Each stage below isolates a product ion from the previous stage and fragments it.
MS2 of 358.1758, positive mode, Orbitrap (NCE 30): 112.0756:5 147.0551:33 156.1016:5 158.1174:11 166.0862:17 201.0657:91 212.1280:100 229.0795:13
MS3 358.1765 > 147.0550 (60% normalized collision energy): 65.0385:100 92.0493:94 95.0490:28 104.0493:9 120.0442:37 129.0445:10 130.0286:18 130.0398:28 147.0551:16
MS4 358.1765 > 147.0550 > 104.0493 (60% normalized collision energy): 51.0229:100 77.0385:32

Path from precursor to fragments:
C19H24N3O4+ -(C11H17NO3)-> C8H7N2O+ -(CHNO)-> C7H6N+
1. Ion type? [M+H]+
2. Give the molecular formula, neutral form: C19H23N3O4
3. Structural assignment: CCOC(=O)C1CCCN(C(=O)CCn2cnc3ccccc3c2=O)C1
